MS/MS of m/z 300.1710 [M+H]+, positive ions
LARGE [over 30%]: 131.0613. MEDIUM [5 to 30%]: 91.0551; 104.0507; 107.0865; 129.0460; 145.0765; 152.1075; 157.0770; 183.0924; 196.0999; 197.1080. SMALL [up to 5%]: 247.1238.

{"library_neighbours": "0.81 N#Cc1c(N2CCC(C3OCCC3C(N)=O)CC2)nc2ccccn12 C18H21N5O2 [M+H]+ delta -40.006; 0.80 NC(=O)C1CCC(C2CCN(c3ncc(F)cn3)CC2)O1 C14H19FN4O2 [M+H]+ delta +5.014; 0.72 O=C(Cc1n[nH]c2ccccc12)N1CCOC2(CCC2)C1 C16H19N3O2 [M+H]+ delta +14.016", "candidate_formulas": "C17H21N3O2 (+1.2 ppm), C10H26FN5S2 (+7.9 ppm), C15H20F3N3 (+9.3 ppm); 22 CHNOPSFCl formulas within 10 ppm", "formula": "C17H21N3O2", "rdbe": "9", "groups": "amide, aniline nitrogen, nitrile, benzene ring, piperidine", "name": "(2R,3S)-2-[1-(4-cyanophenyl)piperidin-4-yl]oxolane-3-carboxamide", "smiles": "N#Cc1ccc(N2CCC(C3OCCC3C(N)=O)CC2)cc1", "instrument": "Bruker timsTOF Pro 2", "collision_energy": "40 eV", "ccs": "173.0"}
